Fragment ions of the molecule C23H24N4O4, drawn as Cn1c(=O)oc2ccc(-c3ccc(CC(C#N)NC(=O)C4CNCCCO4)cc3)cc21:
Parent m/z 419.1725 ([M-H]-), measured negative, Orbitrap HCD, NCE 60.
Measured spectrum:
S (> 30 %) | 265.0973 [C16H13N2O2-]
M (5–30 %) | 132.0326 [C7H4N2O-] 237.1027 [C15H13N2O-] 249.0657 250.0739
W (≤ 5 %) | 265.1302
